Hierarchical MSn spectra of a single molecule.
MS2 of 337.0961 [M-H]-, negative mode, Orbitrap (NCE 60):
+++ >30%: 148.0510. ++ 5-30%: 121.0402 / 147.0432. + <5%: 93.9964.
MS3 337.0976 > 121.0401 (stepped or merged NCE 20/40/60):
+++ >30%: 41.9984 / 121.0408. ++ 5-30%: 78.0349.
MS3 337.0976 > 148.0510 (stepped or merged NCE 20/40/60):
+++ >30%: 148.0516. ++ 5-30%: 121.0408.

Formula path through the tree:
C14H17N4O4S- -(C8H12N2O3S)-> C6H5N2O-
C14H17N4O4S- -(C7H11NO3S)-> C7H6N3O-
Give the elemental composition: C14H18N4O4S. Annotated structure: Cc1ccc(-c2noc(C3CCN(S(C)(=O)=O)CC3)n2)c(=O)[nH]1.
